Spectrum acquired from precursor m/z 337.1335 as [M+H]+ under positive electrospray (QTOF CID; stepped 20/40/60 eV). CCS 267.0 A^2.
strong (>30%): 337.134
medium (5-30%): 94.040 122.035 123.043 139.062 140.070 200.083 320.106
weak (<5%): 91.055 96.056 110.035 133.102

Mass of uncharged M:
336.1256
Any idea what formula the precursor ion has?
C15H21N4O3S+
Propose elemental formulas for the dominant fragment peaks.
320.106 C15H18N3O3S+, 139.062 C5H7N4O+, 133.102 C10H13+, 122.035 C5H4N3O+, 110.035 C4H4N3O+, 96.056 C4H6N3+, 94.040 C4H4N3+
Ion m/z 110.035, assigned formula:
C4H4N3O+
Which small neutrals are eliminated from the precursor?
H3N (ammonia) to 320.106
Neutral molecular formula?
C15H20N4O3S
Rings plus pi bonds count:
8
Which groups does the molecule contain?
amide, aniline nitrogen, sulfonamide, benzene ring, pyrazole
Deduced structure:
O=C(N)c1c(NS(=O)(=O)c2ccc(C(C)(C)C)cc2)cnn1C
